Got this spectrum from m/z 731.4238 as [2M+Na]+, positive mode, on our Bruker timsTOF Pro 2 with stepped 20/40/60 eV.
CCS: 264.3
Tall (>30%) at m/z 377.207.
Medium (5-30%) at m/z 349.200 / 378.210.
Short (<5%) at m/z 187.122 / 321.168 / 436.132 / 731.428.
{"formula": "C19H26N6O", "smiles": "O=C(Cc1n[nH]c2c1CCCC2)N1CCCC1Cn1cc(C2CC2)nn1"}
